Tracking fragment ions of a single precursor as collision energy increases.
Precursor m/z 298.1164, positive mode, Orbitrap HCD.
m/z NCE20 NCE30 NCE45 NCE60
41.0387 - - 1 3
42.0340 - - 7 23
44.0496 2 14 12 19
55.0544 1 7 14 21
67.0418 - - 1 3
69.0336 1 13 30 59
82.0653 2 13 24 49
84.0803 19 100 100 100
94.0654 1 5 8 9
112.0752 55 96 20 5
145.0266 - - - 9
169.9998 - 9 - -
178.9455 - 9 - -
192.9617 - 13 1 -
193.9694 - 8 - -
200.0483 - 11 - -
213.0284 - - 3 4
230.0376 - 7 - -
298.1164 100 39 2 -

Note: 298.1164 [C14H15F3N3O+] is the top peak at low CE, replaced by 84.0803 [C5H10N+] once the energy is high.
Which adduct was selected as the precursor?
[M+H]+
Key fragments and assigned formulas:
84.0803 C5H10N+, 82.0653 C5H8N+, 55.0544 C4H7+, 44.0496 C2H6N+, 42.0340 C2H4N+
Which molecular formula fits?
C14H14F3N3O
Annotated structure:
CN1CCC(c2nc(-c3cccc(C(F)(F)F)c3)no2)C1
